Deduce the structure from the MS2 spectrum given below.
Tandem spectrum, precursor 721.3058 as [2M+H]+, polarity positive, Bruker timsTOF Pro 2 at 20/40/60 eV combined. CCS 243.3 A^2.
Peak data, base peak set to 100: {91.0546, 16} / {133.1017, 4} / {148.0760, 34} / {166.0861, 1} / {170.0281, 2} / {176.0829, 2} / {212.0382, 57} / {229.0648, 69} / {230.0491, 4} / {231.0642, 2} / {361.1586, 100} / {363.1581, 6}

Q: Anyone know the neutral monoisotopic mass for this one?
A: 360.1508
Q: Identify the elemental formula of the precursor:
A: C38H49N4O6S2+
Q: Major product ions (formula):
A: 212.0382 C9H10NO3S+, 148.0760 C9H10NO+, 133.1017 C10H13+, 91.0546 C7H7+
Q: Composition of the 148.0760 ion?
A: C9H10NO+
Q: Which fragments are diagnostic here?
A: 91.0546 = benzyl/tropylium
Q: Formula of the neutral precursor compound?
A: C19H24N2O3S
Q: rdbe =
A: 9
Q: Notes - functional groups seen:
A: amide, sulfonamide, benzene ring
Q: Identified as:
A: N-{2-methyl-5-[(4-phenylbutan-2-yl)sulfamoyl]phenyl}acetamide
Q: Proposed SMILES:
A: C(CC(C)NS(=O)(=O)c1ccc(C)c(NC(C)=O)c1)c1ccccc1
